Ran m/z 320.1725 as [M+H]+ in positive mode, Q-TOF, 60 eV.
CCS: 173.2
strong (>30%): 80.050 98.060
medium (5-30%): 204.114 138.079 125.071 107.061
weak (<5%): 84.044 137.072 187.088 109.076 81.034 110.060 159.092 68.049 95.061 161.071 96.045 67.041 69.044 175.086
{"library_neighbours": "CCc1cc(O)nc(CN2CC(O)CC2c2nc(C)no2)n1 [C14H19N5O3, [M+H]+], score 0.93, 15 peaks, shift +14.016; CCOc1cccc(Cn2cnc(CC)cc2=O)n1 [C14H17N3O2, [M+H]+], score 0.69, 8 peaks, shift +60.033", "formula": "C15H21N5O3", "smiles": "CCc1cc(O)nc(CN2CC(OC)CC2c2nc(C)no2)n1"}
